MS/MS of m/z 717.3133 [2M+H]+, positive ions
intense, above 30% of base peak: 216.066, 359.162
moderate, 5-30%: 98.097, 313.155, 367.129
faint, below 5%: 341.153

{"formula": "C19H22N2O5", "name": "1-{4-[(2,5-dioxopyrrolidin-1-yl)methyl]benzamido}cyclohexane-1-carboxylic acid", "smiles": "O=C(NC1(C(=O)O)CCCCC1)c1ccc(CN2C(=O)CCC2=O)cc1", "instrument": "Bruker timsTOF Pro 2", "collision_energy": "stepped 20/40/60 eV", "ccs": "267.1"}
